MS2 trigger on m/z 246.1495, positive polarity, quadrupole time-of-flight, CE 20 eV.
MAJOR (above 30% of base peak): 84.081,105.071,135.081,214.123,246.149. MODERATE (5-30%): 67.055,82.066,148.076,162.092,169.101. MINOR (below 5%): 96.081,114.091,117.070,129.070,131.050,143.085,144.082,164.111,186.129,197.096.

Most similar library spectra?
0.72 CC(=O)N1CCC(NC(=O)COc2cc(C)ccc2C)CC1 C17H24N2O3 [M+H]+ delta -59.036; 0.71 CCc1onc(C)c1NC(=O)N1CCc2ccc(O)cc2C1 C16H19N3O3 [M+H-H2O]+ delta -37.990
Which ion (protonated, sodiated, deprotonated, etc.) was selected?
[M+H-CH3OH]+
Formulas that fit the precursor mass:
C13H24FNO4 (-1.8 ppm), C16H23NO3 (+2.3 ppm), C14H25F2NS (+3.1 ppm), C11H24ClN5O (+5.4 ppm), C9H20FN7O2 (+7.9 ppm); 9 CHNOPSFCl formulas within 10 ppm
Which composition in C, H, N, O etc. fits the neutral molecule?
C16H23NO3
Putative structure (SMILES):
C1CC(NC(=O)Cc2cccc(COC)c2)C1COC
Which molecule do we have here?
N-[(1R,2S)-2-(methoxymethyl)cyclobutyl]-2-[3-(methoxymethyl)phenyl]acetamide
